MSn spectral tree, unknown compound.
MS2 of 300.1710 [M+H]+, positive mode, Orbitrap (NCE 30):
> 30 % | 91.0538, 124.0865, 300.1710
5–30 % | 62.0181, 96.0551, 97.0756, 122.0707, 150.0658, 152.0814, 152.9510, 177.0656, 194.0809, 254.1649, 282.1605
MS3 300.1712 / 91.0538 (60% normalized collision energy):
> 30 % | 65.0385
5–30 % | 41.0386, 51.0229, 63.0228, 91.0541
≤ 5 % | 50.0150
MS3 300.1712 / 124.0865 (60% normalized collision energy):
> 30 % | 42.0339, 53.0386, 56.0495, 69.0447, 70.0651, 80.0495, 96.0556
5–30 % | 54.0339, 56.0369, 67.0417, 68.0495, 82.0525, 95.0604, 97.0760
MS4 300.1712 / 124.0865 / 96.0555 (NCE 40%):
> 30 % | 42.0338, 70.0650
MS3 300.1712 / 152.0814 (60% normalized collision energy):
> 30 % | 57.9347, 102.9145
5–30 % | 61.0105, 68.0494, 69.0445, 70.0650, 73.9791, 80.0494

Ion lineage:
C17H22N3O2+, minus C10H15N3O2 gives C7H7+
C17H22N3O2+, minus C11H12O2 gives C6H10N3+, minus C2H4 gives C4H6N3+
C17H22N3O2+, minus C10H12O gives C7H10N3O+
Empirical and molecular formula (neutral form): C17H21N3O2. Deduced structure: C(C)(O)(CCc1ccccc1)C(=O)N1CCCc2[nH]ncc21. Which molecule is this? 2-hydroxy-2-methyl-4-phenyl-1-{2H,4H,5H,6H,7H-pyrazolo[4,3-b]pyridin-4-yl}butan-1-one.
